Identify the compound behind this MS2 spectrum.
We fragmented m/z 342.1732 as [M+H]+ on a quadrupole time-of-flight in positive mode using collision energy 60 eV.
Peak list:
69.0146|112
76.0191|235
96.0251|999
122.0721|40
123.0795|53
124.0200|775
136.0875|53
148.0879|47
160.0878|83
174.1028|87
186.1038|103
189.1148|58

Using [M+H]+, the arithmetic 342.1732 - 1.0073 gives 341.1659 Da for M.
Mass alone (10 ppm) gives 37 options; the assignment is C18H20FN5O, error +2.2 ppm, RDBE 11.
Which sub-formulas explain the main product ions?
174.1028 C10H12N3+, loss of C8H9FN2O
124.0200 C6H3FNO+, loss of C12H18N4
123.0795 C8H11O+, loss of C10H10FN5
96.0251 C5H3FN+, loss of C13H18N4O
Answer: C18H20FN5O, C1CC1C1CN(C(=O)c2ccncc2F)CC1c1nc(C2CC2)n[nH]1
